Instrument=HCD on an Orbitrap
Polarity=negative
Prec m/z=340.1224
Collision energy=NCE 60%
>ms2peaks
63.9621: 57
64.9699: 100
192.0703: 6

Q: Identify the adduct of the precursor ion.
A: [M-H]-
Q: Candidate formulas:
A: C16H23NO5S (-0.1 ppm), C11H24ClN5O3S (+2.5 ppm), C16H21ClFN3O2 (-2.8 ppm); 28 CHNOPSFCl formulas within 5 ppm
Q: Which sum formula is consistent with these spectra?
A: C16H23NO5S
Q: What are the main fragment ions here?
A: 192.0703 C7H14NO3S-; 64.9699 HO2S-; 63.9621 O2S-
Q: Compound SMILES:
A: Cc1cc(C(=O)O)cc(S(=O)(=O)N(C)CC2CCCOC2)c1C
